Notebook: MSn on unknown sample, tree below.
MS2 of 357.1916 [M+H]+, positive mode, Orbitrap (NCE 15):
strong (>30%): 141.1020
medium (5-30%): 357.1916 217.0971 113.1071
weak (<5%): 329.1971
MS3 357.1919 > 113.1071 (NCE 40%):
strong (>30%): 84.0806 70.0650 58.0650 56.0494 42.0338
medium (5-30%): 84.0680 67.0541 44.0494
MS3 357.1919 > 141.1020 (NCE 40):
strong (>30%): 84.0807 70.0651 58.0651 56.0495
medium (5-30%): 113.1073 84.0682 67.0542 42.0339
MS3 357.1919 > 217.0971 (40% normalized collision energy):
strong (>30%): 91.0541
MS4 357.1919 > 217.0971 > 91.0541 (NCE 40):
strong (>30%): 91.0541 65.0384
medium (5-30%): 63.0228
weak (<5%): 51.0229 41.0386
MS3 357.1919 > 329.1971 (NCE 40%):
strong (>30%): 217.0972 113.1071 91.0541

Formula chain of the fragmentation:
C19H25N4O3+ -(C13H12N2O3)-> C6H13N2+
C19H25N4O3+ -(C12H12N2O2)-> C7H13N2O+
C19H25N4O3+ -(C7H12N2O)-> C12H13N2O2+ -(C5H6N2O2)-> C7H7+
C19H25N4O3+ -(CO)-> C18H25N4O2+
Proposed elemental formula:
C19H24N4O3
SMILES:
O=C(NC1CCN(Cc2ccccc2)C1=O)N1CCN(C2CC2)C(=O)C1
